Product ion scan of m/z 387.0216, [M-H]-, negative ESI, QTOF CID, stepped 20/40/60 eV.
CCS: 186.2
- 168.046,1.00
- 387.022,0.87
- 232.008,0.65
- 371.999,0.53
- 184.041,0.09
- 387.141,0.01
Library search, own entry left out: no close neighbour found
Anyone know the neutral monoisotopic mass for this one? 388.0285
Which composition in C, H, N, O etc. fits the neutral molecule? C18H13ClN2O4S
Structure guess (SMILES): COc1ccc(NS(=O)(=O)c2ccc3c4c(cccc24)C(=O)N3)cc1Cl
